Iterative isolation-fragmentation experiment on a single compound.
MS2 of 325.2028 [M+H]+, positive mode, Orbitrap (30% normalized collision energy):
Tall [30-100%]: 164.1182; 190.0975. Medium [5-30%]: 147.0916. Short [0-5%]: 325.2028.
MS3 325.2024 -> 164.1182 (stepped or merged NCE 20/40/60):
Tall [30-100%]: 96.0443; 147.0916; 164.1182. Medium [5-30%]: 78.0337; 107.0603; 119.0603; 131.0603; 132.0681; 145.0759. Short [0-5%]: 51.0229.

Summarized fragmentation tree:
C19H25N4O+ -(C10H11NO)-> C9H14N3+
Elemental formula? C19H24N4O. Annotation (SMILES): O=C(NCCCc1ccccc1)NC1CCN(c2ccccn2)C1.
